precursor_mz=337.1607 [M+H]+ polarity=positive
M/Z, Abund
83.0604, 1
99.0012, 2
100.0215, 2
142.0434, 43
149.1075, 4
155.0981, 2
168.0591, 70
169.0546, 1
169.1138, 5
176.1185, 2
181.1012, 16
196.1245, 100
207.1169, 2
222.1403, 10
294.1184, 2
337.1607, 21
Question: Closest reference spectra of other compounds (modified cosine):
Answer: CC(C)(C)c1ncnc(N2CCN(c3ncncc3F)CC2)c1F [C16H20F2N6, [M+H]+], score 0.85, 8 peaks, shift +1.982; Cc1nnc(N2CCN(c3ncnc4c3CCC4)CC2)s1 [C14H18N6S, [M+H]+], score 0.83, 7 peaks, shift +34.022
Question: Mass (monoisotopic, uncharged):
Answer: 336.1532
Question: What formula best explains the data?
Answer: C15H21FN6S
Question: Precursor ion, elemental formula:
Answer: C15H22FN6S+
Question: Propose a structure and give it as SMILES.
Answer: Cc1nnc(N2CCN(c3ncnc(C(C)(C)C)c3F)CC2)s1
Question: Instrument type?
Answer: Orbitrap ID-X
Question: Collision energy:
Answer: NCE 45
